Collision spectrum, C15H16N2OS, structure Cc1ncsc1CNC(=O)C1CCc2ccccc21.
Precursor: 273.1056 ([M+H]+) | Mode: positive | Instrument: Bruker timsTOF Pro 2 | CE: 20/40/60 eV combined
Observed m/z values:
273.1065,100[C15H17N2OS+]  162.0919,2[C10H12NO+]  129.0486,2[C5H9N2S+]  117.0702,68[C9H9+]  115.0545,25[C9H7+]  112.0219,24[C5H6NS+]  102.0376,2  100.0219,10[C4H6NS+]  95.0608,4  91.0547,12[C7H7+]  85.0110,4
